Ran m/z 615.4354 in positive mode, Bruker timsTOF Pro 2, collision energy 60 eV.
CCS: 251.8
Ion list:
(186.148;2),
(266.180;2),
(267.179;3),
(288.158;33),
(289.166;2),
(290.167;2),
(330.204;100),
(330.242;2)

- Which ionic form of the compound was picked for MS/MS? [2M+H]+
- Enter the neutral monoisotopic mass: 307.2147
- Formula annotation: C18H29NO3
- Please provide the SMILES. C1CCC(CC(=O)OC(C)C)CN1C(=O)CC1=CCCCC1
